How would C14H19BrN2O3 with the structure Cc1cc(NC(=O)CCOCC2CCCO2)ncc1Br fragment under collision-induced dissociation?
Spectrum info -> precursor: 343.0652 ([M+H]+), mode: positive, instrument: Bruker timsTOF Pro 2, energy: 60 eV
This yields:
80.051/3(C5H6N+) 81.057/3(C5H7N+) 90.035/16(C6H4N+) 91.042/19(C6H5N+) 108.069/25(C6H8N2+) 142.950/17 169.961/100(C6H5BrN+) 186.987/98(C6H8BrN2+) 187.971/2 198.987/13(C7H8BrN2+) 212.967/10(C7H6BrN2O+) 222.986/5(C9H8BrN2+)
